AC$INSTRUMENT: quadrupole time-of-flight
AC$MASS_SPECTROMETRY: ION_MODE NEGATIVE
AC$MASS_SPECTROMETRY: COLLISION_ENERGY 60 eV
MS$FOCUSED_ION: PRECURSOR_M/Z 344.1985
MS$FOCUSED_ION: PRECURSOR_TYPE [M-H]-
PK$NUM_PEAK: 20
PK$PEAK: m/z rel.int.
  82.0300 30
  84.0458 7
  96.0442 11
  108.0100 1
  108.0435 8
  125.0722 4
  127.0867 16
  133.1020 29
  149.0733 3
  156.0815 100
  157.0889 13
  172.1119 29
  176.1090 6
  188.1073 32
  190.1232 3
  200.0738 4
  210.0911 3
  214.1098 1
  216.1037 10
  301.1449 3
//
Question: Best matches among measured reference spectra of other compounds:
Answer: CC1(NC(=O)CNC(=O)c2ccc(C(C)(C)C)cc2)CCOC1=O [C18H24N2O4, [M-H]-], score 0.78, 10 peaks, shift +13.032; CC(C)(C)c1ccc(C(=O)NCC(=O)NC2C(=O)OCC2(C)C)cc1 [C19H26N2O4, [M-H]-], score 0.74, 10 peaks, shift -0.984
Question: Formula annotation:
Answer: C19H27N3O3
Question: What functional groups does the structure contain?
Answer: amide; lactam; benzene ring
Question: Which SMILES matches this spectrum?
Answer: CC(C)(C)c1ccc(C(=O)NCC(=O)NC2CCNC(=O)CC2)cc1
Question: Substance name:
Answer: 2-[(4-tert-butylphenyl)formamido]-N-(7-oxoazepan-4-yl)acetamide
